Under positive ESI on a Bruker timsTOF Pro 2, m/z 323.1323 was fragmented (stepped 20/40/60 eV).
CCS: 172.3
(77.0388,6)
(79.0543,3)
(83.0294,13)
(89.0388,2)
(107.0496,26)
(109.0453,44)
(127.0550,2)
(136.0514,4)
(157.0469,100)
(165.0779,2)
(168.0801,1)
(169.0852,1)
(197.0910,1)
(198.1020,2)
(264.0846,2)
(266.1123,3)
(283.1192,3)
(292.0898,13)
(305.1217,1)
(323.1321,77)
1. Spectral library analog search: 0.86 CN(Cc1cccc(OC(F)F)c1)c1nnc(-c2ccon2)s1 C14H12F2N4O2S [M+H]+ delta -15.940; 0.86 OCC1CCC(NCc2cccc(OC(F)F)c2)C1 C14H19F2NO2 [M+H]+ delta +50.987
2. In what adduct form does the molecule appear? [M+H]+
3. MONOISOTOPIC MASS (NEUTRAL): 322.1241
4. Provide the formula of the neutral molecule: C15H16F2N4O2
5. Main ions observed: 157.0469 C8H7F2O+, 109.0453 C7H6F+, 107.0496 C7H7O+
6. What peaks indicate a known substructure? 77.0388 = phenyl
7. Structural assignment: CNC(=O)c1ccc(N(C)Cc2cccc(OC(F)F)c2)nn1
